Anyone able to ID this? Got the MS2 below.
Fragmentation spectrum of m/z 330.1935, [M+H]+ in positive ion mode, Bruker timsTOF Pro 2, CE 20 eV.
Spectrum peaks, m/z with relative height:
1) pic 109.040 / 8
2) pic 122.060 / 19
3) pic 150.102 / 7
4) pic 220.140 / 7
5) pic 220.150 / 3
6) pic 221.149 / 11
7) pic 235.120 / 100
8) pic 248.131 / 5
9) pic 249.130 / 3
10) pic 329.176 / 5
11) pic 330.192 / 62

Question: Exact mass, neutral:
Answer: 329.1852
Question: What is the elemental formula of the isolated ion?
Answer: C17H24N5O2+
Question: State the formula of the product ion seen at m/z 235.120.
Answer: C11H15N4O2+
Question: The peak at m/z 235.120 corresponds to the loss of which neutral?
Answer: C6H9N
Question: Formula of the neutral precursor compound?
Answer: C17H23N5O2
Question: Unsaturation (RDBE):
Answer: 9
Question: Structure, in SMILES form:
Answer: C1(CNC(=O)c2c(C)ccn2C)CC(OC)CN1c1ccncn1
